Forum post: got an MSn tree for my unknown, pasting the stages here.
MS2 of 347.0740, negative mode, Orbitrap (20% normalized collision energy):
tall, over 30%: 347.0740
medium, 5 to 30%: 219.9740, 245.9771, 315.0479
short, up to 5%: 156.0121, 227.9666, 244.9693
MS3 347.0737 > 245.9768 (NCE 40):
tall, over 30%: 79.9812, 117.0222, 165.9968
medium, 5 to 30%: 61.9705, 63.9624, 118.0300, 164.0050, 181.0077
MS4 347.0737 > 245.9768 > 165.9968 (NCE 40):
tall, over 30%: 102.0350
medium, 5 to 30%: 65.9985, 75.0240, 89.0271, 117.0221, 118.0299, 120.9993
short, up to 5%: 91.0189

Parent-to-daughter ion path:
C13H19N2O5S2- -(C6H13O)-> C7H6N2O4S2- -(H2NO2S)-> C7H4NO2S-
What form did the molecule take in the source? [M-H]-. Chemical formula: C13H20N2O5S2. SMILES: COC1CC(NS(=O)(=O)c2cccc(S(N)(=O)=O)c2)C1(C)C.
